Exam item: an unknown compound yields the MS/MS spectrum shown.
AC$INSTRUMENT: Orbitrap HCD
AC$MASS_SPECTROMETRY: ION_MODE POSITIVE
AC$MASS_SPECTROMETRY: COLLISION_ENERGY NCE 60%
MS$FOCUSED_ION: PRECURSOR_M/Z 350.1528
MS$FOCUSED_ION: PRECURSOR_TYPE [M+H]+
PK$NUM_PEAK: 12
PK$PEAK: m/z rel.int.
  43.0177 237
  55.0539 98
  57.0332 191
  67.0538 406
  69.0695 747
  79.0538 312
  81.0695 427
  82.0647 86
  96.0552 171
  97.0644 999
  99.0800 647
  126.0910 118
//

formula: C17H23N3O3S
smiles: Cc1ccc(C)c(S(=O)(=O)Nc2cnn(CC3CCOCC3)c2)c1
